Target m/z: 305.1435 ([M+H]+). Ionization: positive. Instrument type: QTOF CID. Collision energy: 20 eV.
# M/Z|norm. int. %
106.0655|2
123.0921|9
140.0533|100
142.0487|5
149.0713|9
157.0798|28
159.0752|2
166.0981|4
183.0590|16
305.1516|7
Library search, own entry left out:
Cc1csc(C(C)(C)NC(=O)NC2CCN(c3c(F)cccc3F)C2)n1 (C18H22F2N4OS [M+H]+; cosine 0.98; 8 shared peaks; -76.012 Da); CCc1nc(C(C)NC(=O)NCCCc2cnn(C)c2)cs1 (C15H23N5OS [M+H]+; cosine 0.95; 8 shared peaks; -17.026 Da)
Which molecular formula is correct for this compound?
C15H20N4OS
Calculated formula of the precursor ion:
C15H21N4OS+
Structure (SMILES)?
CCC(NC(=O)NCc1ccc(C)nc1)c1nc(C)cs1
